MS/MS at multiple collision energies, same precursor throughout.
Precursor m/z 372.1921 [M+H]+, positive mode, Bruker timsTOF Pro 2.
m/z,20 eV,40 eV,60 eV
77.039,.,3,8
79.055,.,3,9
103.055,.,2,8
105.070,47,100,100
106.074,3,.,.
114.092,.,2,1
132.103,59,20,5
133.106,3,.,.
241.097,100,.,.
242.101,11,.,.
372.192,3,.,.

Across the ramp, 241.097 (C14H13N2O2+) is the base peak at the low end and 105.070 (C8H9+) at the high end.
- Top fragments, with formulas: 241.097 C14H13N2O2+; 132.103 C6H14NO2+; 105.070 C8H9+
- Molecular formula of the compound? C20H25N3O4
- Proposed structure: Cc1ccc(Cn2cccc(NC(=O)N3CC(C)OC(CO)C3)c2=O)cc1
